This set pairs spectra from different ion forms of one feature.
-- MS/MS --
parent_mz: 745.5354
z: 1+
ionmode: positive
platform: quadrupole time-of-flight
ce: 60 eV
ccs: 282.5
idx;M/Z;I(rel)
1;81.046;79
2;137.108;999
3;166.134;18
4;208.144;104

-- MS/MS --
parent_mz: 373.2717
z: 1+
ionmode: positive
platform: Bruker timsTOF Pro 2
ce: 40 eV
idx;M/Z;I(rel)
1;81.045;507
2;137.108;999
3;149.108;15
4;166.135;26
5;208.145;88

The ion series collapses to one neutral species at 372.2641 from 745.5354 as [2M+H]+, 372.2644 from 373.2717 as [M+H]+.
FORMULA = C20H32N6O
FRAGMENTS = from the [2M+H]+ precursor, 208.144 C11H18N3O+, 137.108 C8H13N2+, 81.046 C4H5N2+
SMILES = Cc1nn(C)c(C)c1C1C(CNCc2cnn(CC(C)C)c2)CC(=O)N1C
